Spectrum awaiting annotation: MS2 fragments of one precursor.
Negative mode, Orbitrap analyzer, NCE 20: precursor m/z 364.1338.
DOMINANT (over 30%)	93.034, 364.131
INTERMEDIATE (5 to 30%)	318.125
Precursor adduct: [M+HCOO]-. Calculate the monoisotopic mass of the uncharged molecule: 319.1354. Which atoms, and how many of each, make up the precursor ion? C17H22N3O4S-. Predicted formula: C16H21N3O2S. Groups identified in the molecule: tertiary amine; nitrile; sulfonamide; benzene ring; pyrrolidine. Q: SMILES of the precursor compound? CN(C1CCN(Cc2ccc(C#N)cc2)C1)S(=O)(=O)C1CC1.
